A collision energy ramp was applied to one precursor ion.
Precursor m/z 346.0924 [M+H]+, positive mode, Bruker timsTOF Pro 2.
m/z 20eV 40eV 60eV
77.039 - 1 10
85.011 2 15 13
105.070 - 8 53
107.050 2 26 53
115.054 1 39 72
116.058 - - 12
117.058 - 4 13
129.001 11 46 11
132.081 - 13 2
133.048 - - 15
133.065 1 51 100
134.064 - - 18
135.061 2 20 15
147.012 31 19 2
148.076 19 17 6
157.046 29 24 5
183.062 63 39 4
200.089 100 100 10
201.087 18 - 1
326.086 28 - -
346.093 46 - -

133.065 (C9H9O+) becomes the base peak at high energy, while 200.089 (C10H12F2NO+) holds that role at low energy.
{"fragments": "326.086 C15H17FNO4S+, 200.089 C10H12F2NO+, 183.062 C10H9F2O+, 157.046 C8H7F2O+, 135.061 C9H8F+, 134.064 C5H12NOS+, 133.065 C9H9O+, 132.081 C9H10N+", "formula": "C15H17F2NO4S", "smiles": "O=C(NC1CC1c1ccc(OC(F)F)cc1)C1CCS(=O)(=O)C1"}
